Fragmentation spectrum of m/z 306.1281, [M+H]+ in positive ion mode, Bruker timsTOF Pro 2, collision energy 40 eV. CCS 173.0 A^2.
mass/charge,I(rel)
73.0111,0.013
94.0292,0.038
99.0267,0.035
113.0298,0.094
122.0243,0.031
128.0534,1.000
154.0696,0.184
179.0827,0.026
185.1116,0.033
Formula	C15H19N3O2S
Smiles	CCc1nc(C)c(C(C)N(C)C(=O)c2ncccc2O)s1
